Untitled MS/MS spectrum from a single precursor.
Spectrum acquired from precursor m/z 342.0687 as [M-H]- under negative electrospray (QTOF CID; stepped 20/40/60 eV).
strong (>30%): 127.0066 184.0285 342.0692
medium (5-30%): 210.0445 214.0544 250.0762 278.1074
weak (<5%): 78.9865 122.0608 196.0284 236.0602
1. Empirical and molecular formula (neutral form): C14H18ClN3O3S
2. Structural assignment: c1(Cl)ccc(NC(=O)CN2CCS(=O)(=O)CC2C2CC2)nc1
